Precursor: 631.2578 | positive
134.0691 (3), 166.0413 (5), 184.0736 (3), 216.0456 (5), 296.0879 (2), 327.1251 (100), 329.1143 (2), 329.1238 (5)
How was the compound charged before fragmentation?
[2M+Na]+
Predicted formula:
C15H20N4OS
Give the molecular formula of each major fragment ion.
327.1251 C15H20N4NaOS+, 216.0456 C10H11NNaOS+, 166.0413 C5H9N3NaS+, 134.0691 C5H9N3Na+
Substructure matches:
amide, thioether, benzene ring
Best-matching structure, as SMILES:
CCn1c(C)nnc1SC(Cc1ccccc1)C(=O)NC
Which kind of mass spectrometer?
Bruker timsTOF Pro 2
Collision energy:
40 eV
Collision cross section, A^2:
245.9
